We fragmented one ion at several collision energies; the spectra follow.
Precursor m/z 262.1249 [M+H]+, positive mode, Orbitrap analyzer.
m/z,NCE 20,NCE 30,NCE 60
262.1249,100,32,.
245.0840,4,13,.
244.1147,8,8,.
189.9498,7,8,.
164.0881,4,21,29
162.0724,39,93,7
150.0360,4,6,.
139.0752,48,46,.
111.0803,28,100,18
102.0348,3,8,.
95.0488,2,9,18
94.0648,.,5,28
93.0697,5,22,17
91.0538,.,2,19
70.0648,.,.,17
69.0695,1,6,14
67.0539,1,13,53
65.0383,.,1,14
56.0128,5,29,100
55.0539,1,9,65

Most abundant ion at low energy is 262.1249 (C12H18F2NO3+); at high energy it is 56.0128 (C2H2NO+).
- List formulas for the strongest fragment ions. 164.0881 C7H12F2NO+; 162.0724 C7H10F2NO+; 139.0752 C8H11O2+; 111.0803 C7H11O+; 95.0488 C6H7O+; 94.0648 C6H8N+; 93.0697 C7H9+; 91.0538 C7H7+
- State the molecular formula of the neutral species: C12H17F2NO3
- Give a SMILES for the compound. CC1(C)OCC2CC21C(=O)N1CC(OC(F)F)C1
